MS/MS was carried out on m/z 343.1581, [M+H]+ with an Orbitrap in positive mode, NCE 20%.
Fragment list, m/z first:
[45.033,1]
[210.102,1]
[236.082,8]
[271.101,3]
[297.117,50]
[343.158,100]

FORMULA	C18H22N4OS
SMILES	c12c(SCCOCC)nnc(C)c1cnn2-c1ccc(C)c(C)c1
NAME	1-(3,4-dimethylphenyl)-7-((2-ethoxyethyl)thio)-4-methyl-1H-pyrazolo[3,4-d]pyridazine
